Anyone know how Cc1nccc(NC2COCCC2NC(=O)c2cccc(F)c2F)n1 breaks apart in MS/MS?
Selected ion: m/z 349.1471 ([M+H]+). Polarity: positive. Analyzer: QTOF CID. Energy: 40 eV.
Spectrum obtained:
110.0721 100
141.0156 83 C7H3F2O+
192.1140 63
349.1471 43 C17H19F2N4O2+
122.0720 34
83.0494 30 C5H7O+
164.0825 29
162.1036 24
136.0875 21
174.1033 19
331.1363 14 C17H17F2N4O+
95.0610 7
Ion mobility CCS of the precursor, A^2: 181.8
